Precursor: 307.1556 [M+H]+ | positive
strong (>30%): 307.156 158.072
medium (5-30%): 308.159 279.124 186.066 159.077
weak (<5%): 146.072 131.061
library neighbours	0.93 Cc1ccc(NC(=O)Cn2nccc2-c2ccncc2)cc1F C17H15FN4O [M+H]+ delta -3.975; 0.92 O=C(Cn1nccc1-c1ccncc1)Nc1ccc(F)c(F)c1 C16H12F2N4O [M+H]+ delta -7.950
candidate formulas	C10H20ClFN8 (-0.1 ppm), C18H18N4O (+0.9 ppm), C12H23ClF4N2 (-0.9 ppm), C15H27FOS2 (-1.3 ppm), C14H24ClFN2O2 (-8.9 ppm); 27 CHNOPSFCl formulas within 10 ppm
formula	C18H18N4O
precursor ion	C18H19N4O+
smiles	CCN(C(=O)Cn1nccc1-c1ccncc1)c1ccccc1
instrument	Bruker timsTOF Pro 2
collision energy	stepped 20/40/60 eV
ccs	182.8
